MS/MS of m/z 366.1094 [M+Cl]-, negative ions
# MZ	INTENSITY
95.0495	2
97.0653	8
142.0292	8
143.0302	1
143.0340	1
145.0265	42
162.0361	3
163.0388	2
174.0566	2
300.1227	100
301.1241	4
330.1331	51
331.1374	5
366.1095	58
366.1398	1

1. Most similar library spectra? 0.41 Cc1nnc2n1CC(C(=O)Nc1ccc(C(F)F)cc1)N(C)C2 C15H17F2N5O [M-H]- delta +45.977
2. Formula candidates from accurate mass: C16H20F3NO3 (+1.4 ppm), C12H27Cl2N3O3 (-8.9 ppm), C15H22FNO6 (-9.4 ppm); 48 CHNOPSFCl formulas within 10 ppm
3. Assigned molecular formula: C16H20F3NO3
4. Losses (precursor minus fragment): ClH (hydrogen chloride) to 330.1331
5. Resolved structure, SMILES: O=C(NC(CO)c1ccccc1C(F)(F)F)C1(O)CCCCC1
6. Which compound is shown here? 1-hydroxy-N-{2-hydroxy-1-[2-(trifluoromethyl)phenyl]ethyl}cyclohexane-1-carboxamide
7. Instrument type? Bruker timsTOF Pro 2
8. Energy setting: 20/40/60 eV combined
9. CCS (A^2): 179.3
